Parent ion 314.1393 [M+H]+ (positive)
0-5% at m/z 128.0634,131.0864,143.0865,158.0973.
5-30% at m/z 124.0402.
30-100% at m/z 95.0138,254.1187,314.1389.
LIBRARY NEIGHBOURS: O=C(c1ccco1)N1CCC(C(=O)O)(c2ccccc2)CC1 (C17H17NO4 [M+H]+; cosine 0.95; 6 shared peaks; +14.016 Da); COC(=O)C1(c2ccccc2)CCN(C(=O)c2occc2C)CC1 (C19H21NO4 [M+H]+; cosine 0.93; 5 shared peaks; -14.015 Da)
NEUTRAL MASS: 313.1314
CANDIDATE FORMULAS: C13H22F3NO2S (-1.0 ppm), C18H19NO4 (+2.0 ppm), C13H20ClN5O2 (+4.7 ppm), C12H20N5O3P (+5.3 ppm), C8H18ClF2N9 (-6.9 ppm); 37 CHNOPSFCl formulas within 10 ppm
FORMULA: C18H19NO4
NAME: methyl 1-(furan-3-carbonyl)-4-phenylpiperidine-4-carboxylate
SMILES: C1CC(C(=O)OC)(c2ccccc2)CCN1C(=O)c1ccoc1
INSTRUMENT: Bruker timsTOF Pro 2
COLLISION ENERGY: 20/40/60 eV combined
CCS: 173.8
